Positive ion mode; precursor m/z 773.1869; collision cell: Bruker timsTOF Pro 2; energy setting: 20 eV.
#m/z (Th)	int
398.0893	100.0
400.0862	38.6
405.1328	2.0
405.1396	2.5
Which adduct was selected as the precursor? [2M+Na]+. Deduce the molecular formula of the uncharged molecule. C18H18ClN3O4.
